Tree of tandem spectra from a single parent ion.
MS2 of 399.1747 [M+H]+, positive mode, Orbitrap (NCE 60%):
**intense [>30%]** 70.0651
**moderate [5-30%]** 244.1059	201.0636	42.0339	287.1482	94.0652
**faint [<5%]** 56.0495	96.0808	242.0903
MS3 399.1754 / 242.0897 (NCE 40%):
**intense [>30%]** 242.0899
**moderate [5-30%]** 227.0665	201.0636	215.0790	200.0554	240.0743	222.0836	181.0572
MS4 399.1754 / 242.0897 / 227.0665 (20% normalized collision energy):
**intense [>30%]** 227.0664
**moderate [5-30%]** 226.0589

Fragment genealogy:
C17H22F3N6O2+, minus C6H11N3O2 gives C11H11F3N3+, minus CH3 gives C10H8F3N3+
1. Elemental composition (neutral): C17H21F3N6O2
2. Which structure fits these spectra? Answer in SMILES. O=C(CN1CCC(c2nc(C(F)(F)F)n3c2CNCC3)CC1)Nc1ccon1
